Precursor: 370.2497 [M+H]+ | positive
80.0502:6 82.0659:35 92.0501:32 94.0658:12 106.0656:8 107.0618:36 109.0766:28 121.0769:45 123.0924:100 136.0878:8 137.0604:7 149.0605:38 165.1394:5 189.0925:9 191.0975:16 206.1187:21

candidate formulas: C22H31N3O2 (+2.2 ppm), C17H37FNO4P (-5.4 ppm), C15H36FN5S2 (+7.6 ppm), C12H35N9S2 (-8.8 ppm); 32 CHNOPSFCl formulas within 10 ppm
formula: C22H31N3O2
fragments: 149.0605 C9H9O2+; 123.0924 C7H11N2+; 121.0769 C7H9N2+; 107.0618 C6H7N2+; 82.0659 C5H8N+
smiles: CC(C)C(NCc1ccc(N(C)C(C)C)nc1)c1ccc2c(c1)OCCO2
name: 5-({[1-(2,3-dihydro-1,4-benzodioxin-6-yl)-2-methylpropyl]amino}methyl)-N-methyl-N-(propan-2-yl)pyridin-2-amine
instrument: Bruker timsTOF Pro 2
collision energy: 60 eV
ccs: 187.3
